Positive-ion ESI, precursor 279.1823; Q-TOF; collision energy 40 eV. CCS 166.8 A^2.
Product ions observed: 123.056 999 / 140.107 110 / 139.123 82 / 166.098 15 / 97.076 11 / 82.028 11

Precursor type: [M+H]+. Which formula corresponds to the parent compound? C14H22N4O2. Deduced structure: Cc1c(C(=O)NCCN2CCCCCC2=O)cnn1C.
